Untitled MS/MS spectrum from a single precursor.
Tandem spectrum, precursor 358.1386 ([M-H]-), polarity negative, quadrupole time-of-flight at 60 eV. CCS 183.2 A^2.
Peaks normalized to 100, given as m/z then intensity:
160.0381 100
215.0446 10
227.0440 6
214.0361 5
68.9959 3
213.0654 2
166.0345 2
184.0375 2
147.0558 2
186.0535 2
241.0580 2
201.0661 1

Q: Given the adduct [M-H]-, what is the neutral mass? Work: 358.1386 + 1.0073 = 359.1459 Da.
Taking C16H20F3N3O3 from the 71 candidates at 10 ppm (+0.6 ppm error, RDBE 7).
Identify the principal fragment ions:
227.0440 C10H6F3N2O-, loss of C6H13NO2
215.0446 C9H6F3N2O-, loss of C7H13NO2
214.0361 C9H5F3N2O-, loss of C7H14NO2
160.0381 C7H5F3N-, loss of C9H14N2O3
Fragment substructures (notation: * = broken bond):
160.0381 *c1ccc(C(F)(F)F)nc1C
Record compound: 3-{4-[2-methyl-6-(trifluoromethyl)pyridine-3-carbonyl]piperazin-1-yl}butanoic acid [C16H20F3N3O3] Cc1nc(C(F)(F)F)ccc1C(=O)N1CCN(C(C)CC(=O)O)CC1
